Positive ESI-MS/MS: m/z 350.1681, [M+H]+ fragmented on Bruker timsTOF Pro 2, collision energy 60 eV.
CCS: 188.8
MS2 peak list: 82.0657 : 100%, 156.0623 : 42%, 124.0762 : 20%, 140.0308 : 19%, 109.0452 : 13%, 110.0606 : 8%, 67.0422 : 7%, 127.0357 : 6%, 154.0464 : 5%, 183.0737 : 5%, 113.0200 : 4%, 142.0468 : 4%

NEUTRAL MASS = 349.1602
CANDIDATE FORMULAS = C12H27Cl2F2N5 (-1.0 ppm), C18H21F2N3O2 (+1.8 ppm), C23H24ClN (+3.1 ppm); 53 CHNOPSFCl formulas within 10 ppm
FORMULA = C18H21F2N3O2
FRAGMENTS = 156.0623 C8H8F2N+; 140.0308 C7H4F2N+; 127.0357 C7H5F2+; 124.0762 C7H10NO+; 110.0606 C6H8NO+; 109.0452 C7H6F+; 82.0657 C5H8N+; 67.0422 C4H5N+
GROUPS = amide, aniline nitrogen, benzene ring, piperazine, aryl fluoride
SMILES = Cc1noc(C)c1C(C)C(=O)N1CCN(c2cc(F)ccc2F)CC1
